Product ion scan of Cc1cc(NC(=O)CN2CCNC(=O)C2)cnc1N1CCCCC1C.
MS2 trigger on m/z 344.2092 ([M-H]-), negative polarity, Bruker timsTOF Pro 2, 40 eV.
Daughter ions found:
ProductMz | Intensity | label
:-: | :-: | :-:
121.065 | 9 | 
147.081 | 7 | 
204.151 | 100 | C12H18N3-
246.159 | 3 | 
